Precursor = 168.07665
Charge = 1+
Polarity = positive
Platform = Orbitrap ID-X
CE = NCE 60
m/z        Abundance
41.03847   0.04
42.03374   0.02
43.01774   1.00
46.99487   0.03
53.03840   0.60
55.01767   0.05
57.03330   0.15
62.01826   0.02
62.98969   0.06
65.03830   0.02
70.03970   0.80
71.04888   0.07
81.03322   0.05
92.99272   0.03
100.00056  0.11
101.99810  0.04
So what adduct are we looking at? [M+H]+
Which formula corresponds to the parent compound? C7H9N3O2
Functional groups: carboxylic acid
Proposed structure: O=C(O)C1CC(n2ccnn2)C1
What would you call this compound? (1R,3r)-3-(1H-1,2,3-triazol-1-yl)cyclobutane-1-carboxylic acid
